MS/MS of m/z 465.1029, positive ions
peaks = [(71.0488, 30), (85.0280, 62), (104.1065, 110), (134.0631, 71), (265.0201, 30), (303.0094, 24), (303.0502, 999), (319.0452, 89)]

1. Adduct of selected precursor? [M+H]+
2. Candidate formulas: C21H20O12 (+0.3 ppm), C13H24N2O14S (+1.7 ppm), C18H26ClF4O3PS (-1.9 ppm), C11H21ClF4N4O9 (+5.0 ppm); 206 CHNOPSFCl formulas within 5 ppm
3. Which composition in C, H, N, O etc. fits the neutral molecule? C21H20O12
4. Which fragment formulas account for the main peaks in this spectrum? 303.0502 C15H11O7+, 85.0280 C4H5O2+, 71.0488 C4H7O+
5. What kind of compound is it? Phenylpropanoids and polyketides > Flavonoids > Flavonoid glycosides
6. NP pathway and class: Shikimates and Phenylpropanoids / Flavonoids
7. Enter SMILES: O=c1c(O)c(-c2ccc(OC3OC(CO)C(O)C(O)C3O)c(O)c2)oc2cc(O)cc(O)c12
8. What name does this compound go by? Spiraeoside
9. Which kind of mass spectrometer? Orbitrap ID-X
10. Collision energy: 30% (normalized)
